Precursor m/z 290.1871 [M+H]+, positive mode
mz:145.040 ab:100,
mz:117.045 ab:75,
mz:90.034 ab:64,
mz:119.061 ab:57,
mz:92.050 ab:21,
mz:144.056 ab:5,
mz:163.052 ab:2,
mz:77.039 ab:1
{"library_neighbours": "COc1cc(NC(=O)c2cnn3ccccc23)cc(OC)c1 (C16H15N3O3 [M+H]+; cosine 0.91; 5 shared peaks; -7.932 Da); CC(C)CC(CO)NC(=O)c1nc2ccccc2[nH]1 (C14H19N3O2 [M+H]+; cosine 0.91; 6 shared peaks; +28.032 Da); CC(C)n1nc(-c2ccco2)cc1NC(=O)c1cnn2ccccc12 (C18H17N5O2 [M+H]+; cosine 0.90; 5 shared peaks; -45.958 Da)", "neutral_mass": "289.1790", "candidate_formulas": "C9H23N9S (+0.4 ppm), C13H24FN3O3 (-1.2 ppm), C16H23N3O2 (+2.8 ppm); 10 CHNOPSFCl formulas within 10 ppm", "formula": "C16H23N3O2", "name": "N-(2,2-diethyl-4-hydroxybutyl)-1H-1,3-benzodiazole-2-carboxamide", "smiles": "CCC(CC)(CCO)CNC(=O)c1nc2ccccc2[nH]1", "instrument": "Bruker timsTOF Pro 2", "collision_energy": "60 eV", "ccs": "170.5"}
